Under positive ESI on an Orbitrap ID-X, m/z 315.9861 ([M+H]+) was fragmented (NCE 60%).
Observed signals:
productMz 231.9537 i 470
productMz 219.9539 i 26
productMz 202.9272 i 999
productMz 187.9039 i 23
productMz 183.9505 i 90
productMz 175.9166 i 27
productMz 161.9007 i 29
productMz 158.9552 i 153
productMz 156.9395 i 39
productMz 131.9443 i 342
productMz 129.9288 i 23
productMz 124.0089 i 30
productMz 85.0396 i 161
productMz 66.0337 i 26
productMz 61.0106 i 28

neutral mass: 314.9789
fragments: 231.9537 C6H7BrN3S+, 202.9272 C5H4BrN2S+, 183.9505 C5H3BrN3+, 158.9552 C4H4BrN2+, 85.0396 C3H5N2O+
formula: C9H10BrN5OS
rdbe: 7
smiles: CSc1ncc(Br)c(NCc2nnc(C)o2)n1
name: 5-bromo-N-[(5-methyl-1,3,4-oxadiazol-2-yl)methyl]-2-(methylsulfanyl)pyrimidin-4-amine
